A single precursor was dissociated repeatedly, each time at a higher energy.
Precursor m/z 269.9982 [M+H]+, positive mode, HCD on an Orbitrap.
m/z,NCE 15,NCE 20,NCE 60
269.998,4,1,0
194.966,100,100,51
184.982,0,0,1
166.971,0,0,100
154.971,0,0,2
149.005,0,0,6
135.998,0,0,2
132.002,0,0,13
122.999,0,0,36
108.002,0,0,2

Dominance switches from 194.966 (C9H4ClOS+) to 166.971 (C8H4ClS+) across the collision energy range.
So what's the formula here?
C11H8ClNO3S
Suggested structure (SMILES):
O=C(O)CNC(=O)c1sc2ccccc2c1Cl
